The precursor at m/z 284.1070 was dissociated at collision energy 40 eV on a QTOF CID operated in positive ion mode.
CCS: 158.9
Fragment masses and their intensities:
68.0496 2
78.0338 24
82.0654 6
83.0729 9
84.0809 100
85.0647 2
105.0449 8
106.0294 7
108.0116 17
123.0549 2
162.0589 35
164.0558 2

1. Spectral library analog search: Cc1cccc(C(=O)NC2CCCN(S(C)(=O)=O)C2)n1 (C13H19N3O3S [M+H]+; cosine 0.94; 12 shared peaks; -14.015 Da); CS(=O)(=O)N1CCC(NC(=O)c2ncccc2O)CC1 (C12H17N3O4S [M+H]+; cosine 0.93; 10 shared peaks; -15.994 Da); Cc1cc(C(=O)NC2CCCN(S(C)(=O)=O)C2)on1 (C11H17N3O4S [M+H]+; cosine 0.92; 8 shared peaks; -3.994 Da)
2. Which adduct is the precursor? [M+H]+
3. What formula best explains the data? C12H17N3O3S
4. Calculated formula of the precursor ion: C12H18N3O3S+
5. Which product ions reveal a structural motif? 84.0809 = tetrahydropyridinium (piperidine type)
6. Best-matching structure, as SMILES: CS(=O)(=O)N1CCCC(NC(=O)c2ccccn2)C1
